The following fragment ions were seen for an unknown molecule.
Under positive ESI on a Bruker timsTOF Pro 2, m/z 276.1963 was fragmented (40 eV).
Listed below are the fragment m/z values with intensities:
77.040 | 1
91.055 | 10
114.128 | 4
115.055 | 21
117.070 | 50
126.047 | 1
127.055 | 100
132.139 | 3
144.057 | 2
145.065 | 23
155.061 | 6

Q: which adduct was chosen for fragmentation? [M+H]+. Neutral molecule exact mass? 275.1885. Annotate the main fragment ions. 145.065 C10H9O+; 127.055 C10H7+; 117.070 C9H9+; 115.055 C9H7+; 114.128 C7H16N+; 91.055 C7H7+. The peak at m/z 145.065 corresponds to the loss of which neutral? C7H17NO. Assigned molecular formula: C17H25NO2. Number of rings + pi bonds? 6. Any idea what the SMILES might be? CCC(CC)(CO)CNC(=O)C1CC1c1ccccc1.
